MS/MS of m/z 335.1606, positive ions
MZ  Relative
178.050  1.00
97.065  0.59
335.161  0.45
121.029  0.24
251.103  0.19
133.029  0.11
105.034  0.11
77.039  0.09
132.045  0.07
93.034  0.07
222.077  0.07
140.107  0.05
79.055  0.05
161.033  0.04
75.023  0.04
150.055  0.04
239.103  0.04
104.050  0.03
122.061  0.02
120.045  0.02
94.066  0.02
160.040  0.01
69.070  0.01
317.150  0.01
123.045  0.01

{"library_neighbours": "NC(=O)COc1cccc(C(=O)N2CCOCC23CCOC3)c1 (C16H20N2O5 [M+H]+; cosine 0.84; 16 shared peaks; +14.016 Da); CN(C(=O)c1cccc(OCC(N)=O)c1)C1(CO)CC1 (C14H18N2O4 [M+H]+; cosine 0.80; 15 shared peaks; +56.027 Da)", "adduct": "[M+H]+", "candidate_formulas": "C13H18F4N6 (+1.2 ppm), C17H22N2O5 (+1.4 ppm), C21H22N2S (+8.8 ppm); 48 CHNOPSFCl formulas within 10 ppm", "formula": "C17H22N2O5", "precursor_ion": "C17H23N2O5+", "fragments": "251.103 C12H15N2O4+, 178.050 C9H8NO3+, 133.029 C8H5O2+, 121.029 C7H5O2+, 97.065 C6H9O+", "rdbe": "8", "smiles": "C1OCCCC12CN(C(=O)c1cccc(OCC(N)=O)c1)CCO2", "name": "2-(3-{1,8-dioxa-4-azaspiro[5.5]undecane-4-carbonyl}phenoxy)acetamide", "instrument": "Bruker timsTOF Pro 2", "collision_energy": "20/40/60 eV combined", "ccs": "175.9"}
